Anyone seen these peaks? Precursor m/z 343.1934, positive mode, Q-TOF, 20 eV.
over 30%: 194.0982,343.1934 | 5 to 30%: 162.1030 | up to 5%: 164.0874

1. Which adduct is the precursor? [M+H]+
2. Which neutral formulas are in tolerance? C19H23FN4O (+1.6 ppm), C12H31N4O3PS (+2.0 ppm), C11H30N6O2S2 (-3.0 ppm), C15H29ClF2N2O2 (-7.1 ppm), C19H28F2OS (+9.4 ppm); 43 CHNOPSFCl formulas within 10 ppm
3. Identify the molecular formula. C19H23FN4O
4. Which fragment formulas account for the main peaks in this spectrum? 194.0982 C11H13FNO+, 162.1030 C9H12N3+
5. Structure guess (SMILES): Fc1cccc(C2CN(Cc3nnc(C4CC4)n3C3CC3)CCO2)c1
